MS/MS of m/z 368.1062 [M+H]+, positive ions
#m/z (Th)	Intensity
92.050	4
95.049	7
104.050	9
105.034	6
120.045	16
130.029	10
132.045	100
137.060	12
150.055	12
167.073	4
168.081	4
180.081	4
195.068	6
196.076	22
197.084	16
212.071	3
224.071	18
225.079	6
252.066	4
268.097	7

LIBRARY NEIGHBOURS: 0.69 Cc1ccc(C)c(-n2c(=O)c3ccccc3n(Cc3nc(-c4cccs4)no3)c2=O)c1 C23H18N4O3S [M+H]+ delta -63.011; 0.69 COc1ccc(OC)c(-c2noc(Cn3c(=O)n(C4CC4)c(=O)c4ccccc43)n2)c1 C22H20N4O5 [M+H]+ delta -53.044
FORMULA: C19H17N3O3S
FRAGMENTS: 224.071 C14H10NO2+, 197.084 C13H11NO+, 196.076 C13H10NO+, 150.055 C8H8NO2+, 137.060 C8H9O2+, 132.045 C8H6NO+, 130.029 C8H4NO+, 120.045 C7H6NO+
DIAGNOSTIC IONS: 105.034 = benzoyl
SMILES: COc1cccc(C=Nc2ccccc2C(=O)Nc2nccs2)c1OC
INSTRUMENT: Orbitrap ID-X
COLLISION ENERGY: NCE 60
